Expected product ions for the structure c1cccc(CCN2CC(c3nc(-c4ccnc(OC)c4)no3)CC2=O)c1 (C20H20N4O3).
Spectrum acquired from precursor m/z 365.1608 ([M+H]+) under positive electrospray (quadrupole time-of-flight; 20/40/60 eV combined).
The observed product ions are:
mz,intensity,formula
91.054,28,C7H7+
103.029,21,C6H3N2+
105.070,77,C8H9+
109.053,28,
117.070,21,C9H9+
119.024,73,C6H3N2O+
119.086,149,C9H11+
135.056,169,
136.027,23,C6H4N2O2+
136.053,49,C6H6N3O+
150.067,73,C7H8N3O+
151.051,459,C7H7N2O2+
204.077,92,C10H10N3O2+
218.093,45,C11H12N3O2+
261.099,22,C12H13N4O3+
365.161,999,C20H21N4O3+
Collision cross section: 183.7
